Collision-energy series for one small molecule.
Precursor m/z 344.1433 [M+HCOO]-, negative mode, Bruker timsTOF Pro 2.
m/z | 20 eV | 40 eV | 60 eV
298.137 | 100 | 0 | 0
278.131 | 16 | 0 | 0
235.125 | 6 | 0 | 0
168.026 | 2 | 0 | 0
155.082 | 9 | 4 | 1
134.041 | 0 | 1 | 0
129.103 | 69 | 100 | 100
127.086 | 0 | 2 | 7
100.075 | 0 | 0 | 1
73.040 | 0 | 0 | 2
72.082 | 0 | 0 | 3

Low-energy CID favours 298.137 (C14H18F2N3O2-), whereas high-energy CID favours 129.103 (C6H13N2O-).
What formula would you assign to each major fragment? 298.137 C14H18F2N3O2-, 278.131 C14H17FN3O2-, 129.103 C6H13N2O-. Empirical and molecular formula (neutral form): C14H19F2N3O2. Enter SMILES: CC(C)CNC(=O)CNC(=O)NCc1cc(F)ccc1F.
